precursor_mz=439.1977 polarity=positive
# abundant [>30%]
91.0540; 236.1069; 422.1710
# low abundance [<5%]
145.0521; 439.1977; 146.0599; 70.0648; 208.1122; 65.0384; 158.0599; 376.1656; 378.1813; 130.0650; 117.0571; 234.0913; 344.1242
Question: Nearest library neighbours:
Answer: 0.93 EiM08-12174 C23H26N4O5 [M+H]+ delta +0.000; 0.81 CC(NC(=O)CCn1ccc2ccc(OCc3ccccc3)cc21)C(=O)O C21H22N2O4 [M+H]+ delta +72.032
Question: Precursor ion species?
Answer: [M+H]+
Question: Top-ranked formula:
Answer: C23H26N4O5
Question: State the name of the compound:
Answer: EiM08-11065
Question: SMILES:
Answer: C(CCCNC(N)=O)(NC(=O)Cn1ccc2cc(OCc3ccccc3)ccc21)C(=O)O
Question: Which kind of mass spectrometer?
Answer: Orbitrap ID-X, MSn scans merged into one pseudo-MS2
Question: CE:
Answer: stepped or merged NCE 15/20/40/60
